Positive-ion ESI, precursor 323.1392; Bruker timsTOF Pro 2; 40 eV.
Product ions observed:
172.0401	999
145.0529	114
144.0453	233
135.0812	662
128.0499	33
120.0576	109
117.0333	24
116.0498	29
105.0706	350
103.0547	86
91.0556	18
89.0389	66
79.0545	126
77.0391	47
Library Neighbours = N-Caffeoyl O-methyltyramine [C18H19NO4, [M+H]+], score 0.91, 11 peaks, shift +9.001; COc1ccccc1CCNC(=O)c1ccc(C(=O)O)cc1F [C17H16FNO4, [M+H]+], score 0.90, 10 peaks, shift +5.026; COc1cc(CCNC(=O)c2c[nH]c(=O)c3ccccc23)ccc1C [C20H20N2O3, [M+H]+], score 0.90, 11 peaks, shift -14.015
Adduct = [M+H]+
Formula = C19H18N2O3
Diagnostic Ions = 77.0391 = phenyl
Smiles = COc1ccc(CCNC(=O)c2c[nH]c(=O)c3ccccc23)cc1
